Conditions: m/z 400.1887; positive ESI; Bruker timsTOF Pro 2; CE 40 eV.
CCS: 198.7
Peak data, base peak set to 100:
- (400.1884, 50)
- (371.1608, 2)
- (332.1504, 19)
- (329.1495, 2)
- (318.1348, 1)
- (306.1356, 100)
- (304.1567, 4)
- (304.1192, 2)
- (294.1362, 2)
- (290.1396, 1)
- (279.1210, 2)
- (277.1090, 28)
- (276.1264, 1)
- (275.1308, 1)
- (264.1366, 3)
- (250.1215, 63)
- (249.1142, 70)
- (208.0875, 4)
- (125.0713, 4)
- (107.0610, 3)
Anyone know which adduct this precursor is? [M+H]+
Give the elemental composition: C22H21N7O
Functional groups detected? amide; pyridine; pyrazole
Structure, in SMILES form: Cc1nn(-c2ccccn2)c2nc(C3CC3)cc(C(=O)N3CC(n4cccn4)C3)c12
Name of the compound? 2-{6-cyclopropyl-3-methyl-4-[3-(1H-pyrazol-1-yl)azetidine-1-carbonyl]-1H-pyrazolo[3,4-b]pyridin-1-yl}pyridine
